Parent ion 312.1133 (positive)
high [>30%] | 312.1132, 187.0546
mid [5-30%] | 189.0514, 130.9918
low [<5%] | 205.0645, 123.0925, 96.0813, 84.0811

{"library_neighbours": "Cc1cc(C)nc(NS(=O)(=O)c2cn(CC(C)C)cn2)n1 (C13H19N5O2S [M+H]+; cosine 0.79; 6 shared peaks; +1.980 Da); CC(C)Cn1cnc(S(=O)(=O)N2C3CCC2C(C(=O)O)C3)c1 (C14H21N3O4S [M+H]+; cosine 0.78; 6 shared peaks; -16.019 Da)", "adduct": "[M+H]+", "candidate_formulas": "C12H17N5O3S (+2.6 ppm), C10H14FN9S (-5.4 ppm), C19H18ClNO (-5.4 ppm); 40 CHNOPSFCl formulas within 10 ppm", "formula": "C12H17N5O3S", "rdbe": "7", "smiles": "CC(C)Cn1cnc(S(=O)(=O)Nc2noc(C3CC3)n2)c1", "instrument": "Bruker timsTOF Pro 2", "collision_energy": "stepped 20/40/60 eV", "ccs": "174.5"}
